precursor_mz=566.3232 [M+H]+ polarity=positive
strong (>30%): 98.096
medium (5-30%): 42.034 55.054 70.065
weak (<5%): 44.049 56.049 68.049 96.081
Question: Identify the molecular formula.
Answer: C33H39N7O2
Question: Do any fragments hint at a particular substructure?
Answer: 70.065 = pyrrolinium (proline/pyrrolidine immonium)
Question: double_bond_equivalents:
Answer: 18
Question: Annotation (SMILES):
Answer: C=CC(=O)N1CCN(c2nc(OCC3CCCN3C)nc3c2CCN(c2cccc4cccc(C)c24)C3)CC1CC#N
Question: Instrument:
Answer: Orbitrap ID-X, MSn scans merged into one pseudo-MS2
Question: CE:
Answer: merged NCE 15/20/40/60
